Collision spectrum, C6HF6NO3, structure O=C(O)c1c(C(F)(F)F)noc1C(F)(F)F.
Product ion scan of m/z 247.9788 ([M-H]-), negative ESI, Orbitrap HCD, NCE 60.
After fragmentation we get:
m/e          rel_int      assignment
--------------------------------------
41.998       8
58.994       2
65.998       100          C3NO-
68.996       66           CF3-
88.000       10
106.999      8            C3F3N-
108.991      15
112.986      8
